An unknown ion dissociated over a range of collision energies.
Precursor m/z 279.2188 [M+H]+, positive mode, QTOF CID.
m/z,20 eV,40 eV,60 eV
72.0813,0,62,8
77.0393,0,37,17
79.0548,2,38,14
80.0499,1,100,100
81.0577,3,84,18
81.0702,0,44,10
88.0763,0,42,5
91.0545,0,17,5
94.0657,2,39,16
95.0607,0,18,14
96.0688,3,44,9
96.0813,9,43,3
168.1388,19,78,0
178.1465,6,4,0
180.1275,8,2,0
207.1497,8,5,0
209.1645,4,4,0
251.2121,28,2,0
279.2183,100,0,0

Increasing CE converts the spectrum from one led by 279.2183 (C15H27N4O+) to one led by 80.0499 (C5H6N+).
Can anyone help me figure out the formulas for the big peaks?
168.1388 C10H18NO+; 96.0813 C6H10N+; 95.0607 C5H7N2+; 94.0657 C6H8N+; 91.0545 C7H7+; 88.0763 C4H10NO+; 81.0702 C6H9+; 81.0577 C5H7N+
Elemental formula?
C15H26N4O
Enter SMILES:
CC(C)n1cc(CN2CCOCC(C3CCC3)C2)nn1
Proposed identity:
6-cyclobutyl-4-{[1-(propan-2-yl)-1H-1,2,3-triazol-4-yl]methyl}-1,4-oxazepane
